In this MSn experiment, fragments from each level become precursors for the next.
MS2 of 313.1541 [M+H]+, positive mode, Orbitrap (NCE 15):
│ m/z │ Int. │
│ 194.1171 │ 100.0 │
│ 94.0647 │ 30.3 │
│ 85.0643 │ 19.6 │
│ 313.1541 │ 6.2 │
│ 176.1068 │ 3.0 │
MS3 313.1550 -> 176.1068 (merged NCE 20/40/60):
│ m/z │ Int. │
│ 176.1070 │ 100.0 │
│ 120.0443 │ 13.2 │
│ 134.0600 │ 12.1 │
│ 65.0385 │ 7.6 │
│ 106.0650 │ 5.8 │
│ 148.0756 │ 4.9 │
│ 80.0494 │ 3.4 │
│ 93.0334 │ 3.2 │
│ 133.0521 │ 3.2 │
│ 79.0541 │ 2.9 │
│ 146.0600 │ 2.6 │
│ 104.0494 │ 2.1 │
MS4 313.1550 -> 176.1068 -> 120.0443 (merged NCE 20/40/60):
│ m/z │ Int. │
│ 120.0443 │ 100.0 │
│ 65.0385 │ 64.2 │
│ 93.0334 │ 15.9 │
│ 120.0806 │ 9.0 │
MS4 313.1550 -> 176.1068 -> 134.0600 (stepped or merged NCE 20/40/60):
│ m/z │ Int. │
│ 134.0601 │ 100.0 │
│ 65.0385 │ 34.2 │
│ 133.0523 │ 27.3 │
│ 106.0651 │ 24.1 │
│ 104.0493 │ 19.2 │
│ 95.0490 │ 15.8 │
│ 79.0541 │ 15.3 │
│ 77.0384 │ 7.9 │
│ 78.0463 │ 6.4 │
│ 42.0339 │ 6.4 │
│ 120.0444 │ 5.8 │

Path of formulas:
C18H21N2O3+ -(C7H7NO2)-> C11H14NO+ -(C4H8)-> C7H6NO+
C18H21N2O3+ -(C7H7NO2)-> C11H14NO+ -(C3H6)-> C8H8NO+
Predicted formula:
C18H20N2O3
Inferred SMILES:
O=C(Nc1ccccc1)Nc1ccccc1OCC1CCCO1
